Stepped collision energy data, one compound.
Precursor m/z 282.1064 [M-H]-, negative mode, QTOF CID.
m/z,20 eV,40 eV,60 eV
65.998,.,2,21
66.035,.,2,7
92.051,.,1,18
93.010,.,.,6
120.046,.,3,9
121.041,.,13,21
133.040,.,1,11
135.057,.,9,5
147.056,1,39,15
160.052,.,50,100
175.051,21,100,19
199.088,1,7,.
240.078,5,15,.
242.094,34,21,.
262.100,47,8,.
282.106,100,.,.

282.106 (C13H14F2N3O2-) is most intense at low collision energy but is overtaken by 160.052 (C8H6N3O-) at high collision energy.
{"formula": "C13H15F2N3O2", "smiles": "O=C(c1cc(=O)[nH]c(C2CC2)n1)N1CCCC1C(F)F"}
